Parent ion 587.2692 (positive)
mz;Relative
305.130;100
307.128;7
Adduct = [2M+Na]+
Neutral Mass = 282.1402
Formula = C14H22N2O2S
Instrument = Bruker timsTOF Pro 2
Collision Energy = 40 eV
Ccs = 242.6
